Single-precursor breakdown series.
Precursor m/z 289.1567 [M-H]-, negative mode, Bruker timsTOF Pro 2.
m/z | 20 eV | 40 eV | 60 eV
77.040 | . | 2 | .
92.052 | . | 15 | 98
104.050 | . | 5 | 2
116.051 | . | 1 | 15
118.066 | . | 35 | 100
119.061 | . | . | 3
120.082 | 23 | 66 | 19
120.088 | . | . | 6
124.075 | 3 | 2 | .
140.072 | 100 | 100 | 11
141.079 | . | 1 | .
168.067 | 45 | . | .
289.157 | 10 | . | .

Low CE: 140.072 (C7H10NO2-) most intense. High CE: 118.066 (C8H8N-) most intense.
Q: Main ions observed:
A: 168.067 C8H10NO3-; 140.072 C7H10NO2-; 120.082 C8H10N-; 118.066 C8H8N-; 116.051 C8H6N-; 92.052 C6H6N-
Q: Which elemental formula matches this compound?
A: C16H22N2O3
Q: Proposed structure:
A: CCN(C(=O)CN1CCCCC1C(=O)O)c1ccccc1
